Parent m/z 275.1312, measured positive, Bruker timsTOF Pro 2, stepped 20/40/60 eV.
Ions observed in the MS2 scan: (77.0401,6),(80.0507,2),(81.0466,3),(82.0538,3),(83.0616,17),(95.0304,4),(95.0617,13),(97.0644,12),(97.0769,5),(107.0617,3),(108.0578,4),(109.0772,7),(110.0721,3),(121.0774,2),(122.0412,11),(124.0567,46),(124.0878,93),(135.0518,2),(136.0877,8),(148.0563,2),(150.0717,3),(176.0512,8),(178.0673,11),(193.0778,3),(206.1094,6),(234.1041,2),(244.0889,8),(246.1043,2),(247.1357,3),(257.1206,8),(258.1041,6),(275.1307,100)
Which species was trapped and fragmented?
[M+H]+
Neutral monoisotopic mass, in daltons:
274.1230
What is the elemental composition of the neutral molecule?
C14H15FN4O
MS2 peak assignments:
178.0673 C10H9FNO+; 176.0512 C10H7FNO+; 124.0567 C7H7FN+; 122.0412 C7H5FN+; 83.0616 C4H7N2+
Give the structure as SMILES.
Cn1cc(NC2CCN(c3ccccc3F)C2=O)cn1
